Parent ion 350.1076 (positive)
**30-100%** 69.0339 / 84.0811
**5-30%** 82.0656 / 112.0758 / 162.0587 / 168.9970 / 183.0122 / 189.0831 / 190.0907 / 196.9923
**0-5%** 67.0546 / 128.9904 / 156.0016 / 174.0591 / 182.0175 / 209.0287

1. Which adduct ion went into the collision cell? [M+H]+
2. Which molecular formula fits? C17H17ClFN3O2
3. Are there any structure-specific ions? 84.0811 = tetrahydropyridinium (piperidine type)
4. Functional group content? amide, benzene ring, piperidine, aryl fluoride, aryl chloride
5. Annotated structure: C1CC(c2nc(-c3cccc(Cl)c3F)no2)CN(C(=O)C2CC2)C1
6. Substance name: 3-[3-(3-chloro-2-fluorophenyl)-1,2,4-oxadiazol-5-yl]-1-cyclopropanecarbonylpiperidine
7. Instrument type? Bruker timsTOF Pro 2
8. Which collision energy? 60 eV
9. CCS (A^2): 174.3
